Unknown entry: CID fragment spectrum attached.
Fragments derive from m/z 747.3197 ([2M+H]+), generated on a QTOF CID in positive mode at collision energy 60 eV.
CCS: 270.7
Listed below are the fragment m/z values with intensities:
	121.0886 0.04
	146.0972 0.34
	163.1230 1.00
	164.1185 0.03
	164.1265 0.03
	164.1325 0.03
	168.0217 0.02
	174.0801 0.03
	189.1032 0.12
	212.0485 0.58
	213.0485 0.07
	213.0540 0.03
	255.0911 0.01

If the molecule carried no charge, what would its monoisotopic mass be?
373.1572
Fragmentation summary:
212.0485 C8H10N3O2S+, 163.1230 C10H15N2+, 146.0972 C10H12N+
The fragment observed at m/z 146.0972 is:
C10H12N+
Based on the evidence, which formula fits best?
C18H23N5O2S
Which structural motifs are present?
aniline nitrogen, urea, benzene ring
Give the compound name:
1-methyl-N-[5-(oxan-4-yl)-1,3,4-thiadiazol-2-yl]-2,3,4,5-tetrahydro-1H-1,4-benzodiazepine-4-carboxamide
In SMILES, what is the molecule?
CN1CCN(C(=O)Nc2nnc(C3CCOCC3)s2)Cc2ccccc21
